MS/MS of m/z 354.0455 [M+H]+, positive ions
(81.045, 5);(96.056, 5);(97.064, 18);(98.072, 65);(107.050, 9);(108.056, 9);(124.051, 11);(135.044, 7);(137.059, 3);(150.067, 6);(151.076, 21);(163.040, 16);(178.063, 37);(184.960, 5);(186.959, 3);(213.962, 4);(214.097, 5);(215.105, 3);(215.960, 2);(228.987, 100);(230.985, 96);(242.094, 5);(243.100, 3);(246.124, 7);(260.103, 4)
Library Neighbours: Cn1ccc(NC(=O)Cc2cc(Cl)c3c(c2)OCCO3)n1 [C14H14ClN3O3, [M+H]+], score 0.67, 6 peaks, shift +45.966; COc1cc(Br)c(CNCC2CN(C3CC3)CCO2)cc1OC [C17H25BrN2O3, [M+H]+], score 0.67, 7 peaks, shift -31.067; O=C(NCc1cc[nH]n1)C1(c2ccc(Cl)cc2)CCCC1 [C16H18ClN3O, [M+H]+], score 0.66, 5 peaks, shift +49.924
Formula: C14H16BrN3O3
Fragments: 228.987 C9H10BrO2+, 151.076 C9H11O2+, 98.072 C4H8N3+
Rdbe: 8
Smiles: COc1cc(Br)c(CC(=O)Nc2ccn(C)n2)cc1OC
Instrument: Bruker timsTOF Pro 2
Collision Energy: 40 eV
Ccs: 175.5
